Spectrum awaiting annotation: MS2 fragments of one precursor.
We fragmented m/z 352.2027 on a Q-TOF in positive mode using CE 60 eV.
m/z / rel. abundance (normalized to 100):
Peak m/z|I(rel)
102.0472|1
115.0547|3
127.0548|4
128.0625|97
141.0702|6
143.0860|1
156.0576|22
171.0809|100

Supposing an [M+H]+ ion, M works out to 352.2027 - 1.0073 = 351.1954 Da.
Entry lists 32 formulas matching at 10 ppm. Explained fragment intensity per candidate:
C18H26FN3O3 -1.1 ppm, 100%
C21H25N3O2 +2.1 ppm, 100%
C19H30NO3P -2.6 ppm, 100%
C14H22FN9O +6.5 ppm, 100%
C18H29N3O2S -7.5 ppm, 100%
Candidate C21H25N3O2 preferred (+2.1 ppm, RDBE 11); candidates such as C18H26FN3O3 achieve the same coverage only with more heteroatom kinds.
Candidate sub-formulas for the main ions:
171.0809 C12H11O+, loss of C9H15N3O
141.0702 C11H9+, loss of C10H17N3O2
128.0625 C10H8+, loss of C11H18N3O2
127.0548 C10H7+, loss of C11H19N3O2
Substructures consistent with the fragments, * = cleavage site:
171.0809 *Cc1ccc2cc(OC)ccc2c1
141.0702 *Cc1ccc2cc(*)ccc2c1
128.0625 *c1ccc2cc(*)ccc2c1
127.0548 *c1ccc2cc(*)ccc2c1
Structure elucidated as COc1ccc2cc(CNCC3CCOC3c3nccn3C)ccc2c1; its formula is C21H25N3O2.
